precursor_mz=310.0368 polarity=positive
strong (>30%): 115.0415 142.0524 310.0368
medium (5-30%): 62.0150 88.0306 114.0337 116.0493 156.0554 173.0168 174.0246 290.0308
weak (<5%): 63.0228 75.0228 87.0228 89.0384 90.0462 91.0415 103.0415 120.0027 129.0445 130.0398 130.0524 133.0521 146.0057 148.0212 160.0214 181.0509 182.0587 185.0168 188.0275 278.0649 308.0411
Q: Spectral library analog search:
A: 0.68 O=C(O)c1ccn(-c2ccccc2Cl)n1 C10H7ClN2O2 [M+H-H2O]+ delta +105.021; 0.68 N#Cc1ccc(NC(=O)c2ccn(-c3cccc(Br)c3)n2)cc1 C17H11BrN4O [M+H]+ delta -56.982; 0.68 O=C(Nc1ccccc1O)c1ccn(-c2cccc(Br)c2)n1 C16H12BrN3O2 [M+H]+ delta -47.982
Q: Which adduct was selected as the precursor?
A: [M+H]+
Q: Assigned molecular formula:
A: C12H6F3N5S
Q: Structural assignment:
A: FC(F)(F)c1nnc2sc(-c3c[nH]c4ccccc34)nn12
Q: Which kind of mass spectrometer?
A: Orbitrap ID-X, MSn scans merged into one pseudo-MS2
Q: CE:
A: stepped or merged NCE 20/30/40/45/60
